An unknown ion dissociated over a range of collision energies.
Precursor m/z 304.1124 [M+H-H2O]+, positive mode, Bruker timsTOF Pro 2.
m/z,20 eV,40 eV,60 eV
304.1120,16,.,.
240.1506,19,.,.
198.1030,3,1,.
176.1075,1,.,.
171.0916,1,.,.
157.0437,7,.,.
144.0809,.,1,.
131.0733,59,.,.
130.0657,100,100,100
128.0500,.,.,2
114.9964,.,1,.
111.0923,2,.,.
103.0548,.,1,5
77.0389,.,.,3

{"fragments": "131.0733 C9H9N+; 130.0657 C9H8N+", "formula": "C15H19N3O3S", "smiles": "CC(C)n1cnc(S(=O)(=O)Nc2ccccc2C=CCO)c1"}
